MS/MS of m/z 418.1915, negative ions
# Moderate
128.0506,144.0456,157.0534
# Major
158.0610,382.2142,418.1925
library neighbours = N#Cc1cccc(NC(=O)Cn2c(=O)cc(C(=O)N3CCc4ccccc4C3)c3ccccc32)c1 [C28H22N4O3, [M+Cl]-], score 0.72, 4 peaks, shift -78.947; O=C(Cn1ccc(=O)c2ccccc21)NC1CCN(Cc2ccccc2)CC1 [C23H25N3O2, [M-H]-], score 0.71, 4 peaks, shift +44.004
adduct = [M+Cl]-
formula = C22H29N3O3
precursor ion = C22H29ClN3O3-
fragments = 382.2142 C22H28N3O3-; 158.0610 C10H8NO-; 144.0456 C9H6NO-
smiles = O=C(Cn1ccc(=O)c2ccccc21)NCC1(N2CCOCC2)CCCCC1
instrument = Orbitrap ID-X, MSn scans merged into one pseudo-MS2
collision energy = stepped or merged NCE 20/30/40/60
